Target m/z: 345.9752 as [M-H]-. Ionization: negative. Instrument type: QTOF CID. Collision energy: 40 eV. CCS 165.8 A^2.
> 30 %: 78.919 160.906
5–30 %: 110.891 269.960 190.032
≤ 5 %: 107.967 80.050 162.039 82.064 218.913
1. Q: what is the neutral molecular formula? C12H14BrNO4S
2. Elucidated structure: COCC1(C(=O)O)CCCN1C(=O)c1cc(Br)cs1
